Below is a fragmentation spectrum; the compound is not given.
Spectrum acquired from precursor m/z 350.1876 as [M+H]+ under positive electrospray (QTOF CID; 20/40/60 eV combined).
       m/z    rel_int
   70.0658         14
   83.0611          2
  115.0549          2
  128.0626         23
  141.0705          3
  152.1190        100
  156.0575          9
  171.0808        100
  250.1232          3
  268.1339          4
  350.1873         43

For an [M+H]+ ion, the uncharged species has mass 350.1876 - 1.0073 = 349.1803 Da.
Searched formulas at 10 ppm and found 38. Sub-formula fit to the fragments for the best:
C18H24FN3O3 +0.4 ppm, 91%
C21H23N3O2 +3.7 ppm, 94%
C11H21F2N9O2 +4.9 ppm, 92%
C18H27N3O2S -5.9 ppm, 91%
C14H20FN9O +8.1 ppm, 92%
Record: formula C21H23N3O2; mass accuracy +3.7 ppm; RDBE 12; chosen by fragment support.
Subformula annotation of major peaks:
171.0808 C12H11O+, loss of C9H13N3O
156.0575 C9H6N3+, loss of C12H18O2
152.1190 C8H14N3+, loss of C13H10O2
128.0626 C10H8+, loss of C11H16N3O2
70.0658 C4H8N+, loss of C17H16N2O2; pyrrolinium (proline/pyrrolidine immonium)
Fragment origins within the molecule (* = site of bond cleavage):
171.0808 *Cc1cccc2ccc(OC)cc12
152.1190 *N1CCC(n2cc(C)cn2)C1
128.0626 *c1ccc2cccc(*)c2c1
70.0658 *C1CCN(*)C1
Identified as COc1ccc2cccc(CC(=O)N3CCC(n4cc(C)cn4)C3)c2c1 (molecular formula C21H23N3O2).
